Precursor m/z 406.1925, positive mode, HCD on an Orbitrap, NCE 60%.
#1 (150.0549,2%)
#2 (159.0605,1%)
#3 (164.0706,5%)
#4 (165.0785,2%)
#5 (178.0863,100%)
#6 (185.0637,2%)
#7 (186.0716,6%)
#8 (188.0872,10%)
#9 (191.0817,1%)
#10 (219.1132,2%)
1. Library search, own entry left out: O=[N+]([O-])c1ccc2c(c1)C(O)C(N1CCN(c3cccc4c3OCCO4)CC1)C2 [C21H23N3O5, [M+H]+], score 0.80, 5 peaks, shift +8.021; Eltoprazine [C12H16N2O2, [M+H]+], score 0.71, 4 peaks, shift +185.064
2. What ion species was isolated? [M+H]+
3. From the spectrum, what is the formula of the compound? C24H24FN3O2
4. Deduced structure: Fc1ccc(-c2cncc(CN3CCN(c4cccc5c4OCCO5)CC3)c2)cc1
5. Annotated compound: Adoprazine
